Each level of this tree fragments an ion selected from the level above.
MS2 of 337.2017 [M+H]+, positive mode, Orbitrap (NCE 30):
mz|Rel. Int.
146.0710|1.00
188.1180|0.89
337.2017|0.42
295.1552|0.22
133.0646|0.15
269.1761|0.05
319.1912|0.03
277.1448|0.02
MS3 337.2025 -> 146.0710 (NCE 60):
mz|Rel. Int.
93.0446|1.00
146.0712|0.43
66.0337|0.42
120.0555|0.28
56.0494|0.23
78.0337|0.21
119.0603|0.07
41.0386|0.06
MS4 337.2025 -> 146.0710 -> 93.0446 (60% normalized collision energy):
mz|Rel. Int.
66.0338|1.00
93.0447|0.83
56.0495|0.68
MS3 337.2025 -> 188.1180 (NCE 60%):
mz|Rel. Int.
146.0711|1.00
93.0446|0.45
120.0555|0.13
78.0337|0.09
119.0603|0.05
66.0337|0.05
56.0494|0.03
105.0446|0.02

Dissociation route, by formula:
C20H25N4O+ -(C12H17NO)-> C8H8N3+ -(C3H3N)-> C5H5N2+
C20H25N4O+ -(C9H11NO)-> C11H14N3+
1. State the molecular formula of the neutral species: C20H24N4O
2. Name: 3,5-DIMETHYL-N-{2-[3-(PROPAN-2-YL)-3H-IMIDAZO[4,5-B]PYRIDIN-2-YL]ETHYL}BENZAMIDE
3. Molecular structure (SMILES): c1ccnc2c1nc(CCNC(=O)c1cc(C)cc(C)c1)n2C(C)C
